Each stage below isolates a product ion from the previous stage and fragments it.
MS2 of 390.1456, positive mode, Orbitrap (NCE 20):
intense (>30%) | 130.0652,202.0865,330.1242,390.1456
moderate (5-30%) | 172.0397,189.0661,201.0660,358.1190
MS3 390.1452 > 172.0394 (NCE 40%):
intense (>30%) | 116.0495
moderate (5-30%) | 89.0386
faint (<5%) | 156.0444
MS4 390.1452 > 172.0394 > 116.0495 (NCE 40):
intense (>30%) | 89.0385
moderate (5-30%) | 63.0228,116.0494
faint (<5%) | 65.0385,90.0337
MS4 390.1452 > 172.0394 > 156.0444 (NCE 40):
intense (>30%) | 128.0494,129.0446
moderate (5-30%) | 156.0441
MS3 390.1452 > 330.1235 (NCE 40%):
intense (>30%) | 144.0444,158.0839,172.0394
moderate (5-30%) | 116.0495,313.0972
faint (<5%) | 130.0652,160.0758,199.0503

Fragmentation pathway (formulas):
C22H20N3O4+ -(C12H14N2O2)-> C10H6NO2+ -(C2O2)-> C8H6N+
C22H20N3O4+ -(C12H14N2O2)-> C10H6NO2+ -(O)-> C10H6NO+
C22H20N3O4+ -(C2H4O2)-> C20H16N3O2+
{"adduct": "[M+H]+", "formula": "C22H19N3O4", "class": "Organic acids and derivatives > Carboxylic acids and derivatives", "smiles": "COC(=O)C(Cc1c[nH]c2ccccc12)NC(=O)c1cc(=O)[nH]c2ccccc12"}
